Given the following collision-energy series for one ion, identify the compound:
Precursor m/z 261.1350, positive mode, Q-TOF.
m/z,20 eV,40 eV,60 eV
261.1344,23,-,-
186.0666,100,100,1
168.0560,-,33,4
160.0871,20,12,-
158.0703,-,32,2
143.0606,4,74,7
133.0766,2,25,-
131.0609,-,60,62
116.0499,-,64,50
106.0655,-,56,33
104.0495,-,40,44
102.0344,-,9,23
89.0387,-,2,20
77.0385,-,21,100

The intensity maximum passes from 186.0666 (C10H8N3O+) at low energy to 77.0385 (C6H5+) at high energy.
- Adduct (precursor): [M+H]+
- Product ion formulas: 186.0666 C10H8N3O+; 168.0560 C10H6N3+; 160.0871 C9H10N3+; 158.0703 C9H8N3+; 143.0606 C9H7N2+; 77.0385 C6H5+
- State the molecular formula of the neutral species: C13H16N4O2
- Please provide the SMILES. O=C(NCCCO)Nc1cnn(-c2ccccc2)c1
